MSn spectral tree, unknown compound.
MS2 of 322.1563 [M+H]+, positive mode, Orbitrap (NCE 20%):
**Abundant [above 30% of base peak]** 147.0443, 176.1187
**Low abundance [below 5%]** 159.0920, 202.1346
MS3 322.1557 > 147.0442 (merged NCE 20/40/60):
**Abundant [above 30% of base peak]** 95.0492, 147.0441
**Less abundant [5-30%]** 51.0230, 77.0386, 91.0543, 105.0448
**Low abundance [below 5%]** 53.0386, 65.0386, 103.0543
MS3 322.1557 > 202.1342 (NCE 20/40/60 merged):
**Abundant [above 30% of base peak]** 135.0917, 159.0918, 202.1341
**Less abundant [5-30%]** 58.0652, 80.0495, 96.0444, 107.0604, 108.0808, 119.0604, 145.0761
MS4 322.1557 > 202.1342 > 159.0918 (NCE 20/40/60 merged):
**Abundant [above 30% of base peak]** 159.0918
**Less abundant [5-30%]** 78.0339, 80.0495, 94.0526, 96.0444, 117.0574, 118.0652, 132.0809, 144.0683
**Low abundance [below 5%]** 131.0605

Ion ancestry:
C19H20N3O2+ -(C10H13N3)-> C9H7O2+
C19H20N3O2+ -(C7H4O2)-> C12H16N3+ -(C2H5N)-> C10H11N2+
{"formula": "C19H19N3O2", "smiles": "O=C(C=CN1CC2CC1CN2c1ccccn1)c1ccccc1O"}
